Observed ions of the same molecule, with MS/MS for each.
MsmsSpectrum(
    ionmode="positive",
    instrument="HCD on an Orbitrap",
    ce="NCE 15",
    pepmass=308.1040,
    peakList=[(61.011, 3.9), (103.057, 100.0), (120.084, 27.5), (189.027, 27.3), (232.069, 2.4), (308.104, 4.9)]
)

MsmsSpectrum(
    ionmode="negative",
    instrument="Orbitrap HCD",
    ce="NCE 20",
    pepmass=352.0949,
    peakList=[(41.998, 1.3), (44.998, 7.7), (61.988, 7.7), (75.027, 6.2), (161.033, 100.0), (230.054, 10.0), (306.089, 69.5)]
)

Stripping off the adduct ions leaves 307.0967 from 308.1040 as [M+H]+, 307.0967 from 352.0949 as [M+HCOO]-.
FORMULA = C12H16F3N3OS
FRAGMENTS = from the [M+HCOO]- precursor, 306.089 C12H15F3N3OS-; 230.054 C9H7F3N3O-; 161.033 C6H4F3N2-; 75.027 C3H7S-
SMILES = CC(C)SCCNC(=O)Nc1cc(C(F)(F)F)ccn1
NAME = 3-[2-(propan-2-ylsulfanyl)ethyl]-1-[4-(trifluoromethyl)pyridin-2-yl]urea
